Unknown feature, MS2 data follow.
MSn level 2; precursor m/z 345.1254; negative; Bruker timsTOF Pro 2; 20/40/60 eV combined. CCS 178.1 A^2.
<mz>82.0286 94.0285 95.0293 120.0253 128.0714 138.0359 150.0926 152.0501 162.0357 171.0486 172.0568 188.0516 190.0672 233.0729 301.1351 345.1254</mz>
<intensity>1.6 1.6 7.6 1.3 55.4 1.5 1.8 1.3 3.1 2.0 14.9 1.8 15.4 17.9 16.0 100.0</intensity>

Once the [M-H]- adduct is accounted for, M = 345.1254 + 1.0073 = 346.1327 Da.
Taking C18H19FN2O4 from the 82 candidates at 10 ppm (-0.6 ppm error, RDBE 10).
Explained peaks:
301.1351 C17H18FN2O2-, loss of carbon dioxide (CO2)
233.0729 C12H10FN2O2-, loss of C6H8O2
190.0672 C11H9FNO-, loss of C7H9NO3
172.0568 C11H7FN-, loss of C7H11NO4
162.0357 C9H5FNO-, loss of C9H13NO3
128.0714 C6H10NO2-, loss of C12H8FNO2
95.0293 C6H4F-, loss of C12H14N2O4
Hit: 1-{3-[5-(4-fluorophenyl)-1,3-oxazol-2-yl]propanoyl}-3-methylpyrrolidine-3-carboxylic acid, C18H19FN2O4, CC1(C(=O)O)CCN(C(=O)CCc2ncc(-c3ccc(F)cc3)o2)C1
